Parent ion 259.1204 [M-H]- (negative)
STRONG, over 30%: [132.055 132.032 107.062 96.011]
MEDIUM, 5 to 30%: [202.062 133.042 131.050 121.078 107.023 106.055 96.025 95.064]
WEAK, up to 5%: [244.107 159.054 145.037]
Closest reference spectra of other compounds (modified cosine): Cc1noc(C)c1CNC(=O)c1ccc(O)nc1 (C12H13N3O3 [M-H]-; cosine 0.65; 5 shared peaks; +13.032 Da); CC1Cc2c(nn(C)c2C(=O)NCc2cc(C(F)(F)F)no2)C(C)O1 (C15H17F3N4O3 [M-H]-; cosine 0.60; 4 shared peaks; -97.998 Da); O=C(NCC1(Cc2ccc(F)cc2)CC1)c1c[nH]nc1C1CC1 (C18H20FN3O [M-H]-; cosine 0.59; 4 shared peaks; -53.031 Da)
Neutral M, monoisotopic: 260.1273
From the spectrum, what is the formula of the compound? C13H16N4O2
Annotated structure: Cc1cc(CNC(=O)c2cc(C3CC3)n(C)n2)on1
Which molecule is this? 5-cyclopropyl-1-methyl-N-[(3-methyl-1,2-oxazol-5-yl)methyl]-1H-pyrazole-3-carboxamide
MS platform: Bruker timsTOF Pro 2
Collision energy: 60 eV
CCS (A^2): 168.0
